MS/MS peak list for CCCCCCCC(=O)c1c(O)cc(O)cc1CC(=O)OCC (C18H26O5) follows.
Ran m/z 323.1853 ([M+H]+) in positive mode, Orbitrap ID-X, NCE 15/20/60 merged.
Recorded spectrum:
strong (>30%): 57.070 [C4H9+] 127.111 [C8H15O+] 151.039 [C8H7O3+] 277.144 [C16H21O4+]
medium (5-30%): 41.038 [C3H5+] 67.054 [C5H7+] 109.101 [C8H13+] 123.044 [C7H7O2+] 165.055 [C9H9O3+] 197.081 [C10H13O4+] 249.149 [C15H21O3+]
weak (<5%): 43.054 [C3H7+] 55.054 [C4H7+] 137.060 [C8H9O2+] 161.060 [C10H9O2+]
